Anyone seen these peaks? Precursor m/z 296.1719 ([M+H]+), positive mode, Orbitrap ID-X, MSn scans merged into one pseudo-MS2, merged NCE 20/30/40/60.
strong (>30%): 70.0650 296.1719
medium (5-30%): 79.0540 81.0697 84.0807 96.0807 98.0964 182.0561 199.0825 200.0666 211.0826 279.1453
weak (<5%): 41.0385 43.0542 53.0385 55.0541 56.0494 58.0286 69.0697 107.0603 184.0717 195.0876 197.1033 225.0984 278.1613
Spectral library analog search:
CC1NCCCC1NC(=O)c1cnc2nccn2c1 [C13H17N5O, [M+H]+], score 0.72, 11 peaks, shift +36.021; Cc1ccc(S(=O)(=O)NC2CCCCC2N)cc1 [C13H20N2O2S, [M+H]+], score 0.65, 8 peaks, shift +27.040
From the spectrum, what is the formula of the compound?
C13H21N5O3
Q: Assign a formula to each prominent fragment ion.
279.1453 C13H19N4O3+; 199.0825 C7H11N4O3+; 98.0964 C6H12N+; 81.0697 C6H9+; 70.0650 C4H8N+
In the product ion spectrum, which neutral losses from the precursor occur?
H3N (ammonia) to 279.1453
What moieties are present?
amide; primary amine; nitro; pyrrolidine; pyrazole
Predicted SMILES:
[N+](=O)([O-])c1c(C(=O)N2CC(CN)CC2C)n[nH]c1CCC
